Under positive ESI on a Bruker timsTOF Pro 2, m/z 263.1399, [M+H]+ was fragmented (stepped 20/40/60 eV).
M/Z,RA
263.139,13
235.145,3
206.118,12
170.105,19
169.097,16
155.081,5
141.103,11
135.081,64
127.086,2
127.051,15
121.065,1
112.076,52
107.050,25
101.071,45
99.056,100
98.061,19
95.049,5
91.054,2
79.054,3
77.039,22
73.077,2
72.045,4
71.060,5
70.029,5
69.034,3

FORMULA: C14H18N2O3
SMILES: CCC(Oc1ccccc1)C(=O)N1CCNC(=O)C1
